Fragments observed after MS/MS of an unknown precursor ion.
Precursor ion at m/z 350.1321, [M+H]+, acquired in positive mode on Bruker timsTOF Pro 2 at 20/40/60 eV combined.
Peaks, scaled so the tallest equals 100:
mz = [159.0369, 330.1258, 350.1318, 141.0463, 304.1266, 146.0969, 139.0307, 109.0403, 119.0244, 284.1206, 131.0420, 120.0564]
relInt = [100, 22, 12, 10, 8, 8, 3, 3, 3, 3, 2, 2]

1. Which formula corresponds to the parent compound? C17H17F2N3O3
2. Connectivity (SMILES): Cn1ncc(C(=O)N2CCC(C(=O)O)(c3ccccc3)C2)c1C(F)F
3. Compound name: 1-[5-(difluoromethyl)-1-methyl-1H-pyrazole-4-carbonyl]-3-phenylpyrrolidine-3-carboxylic acid
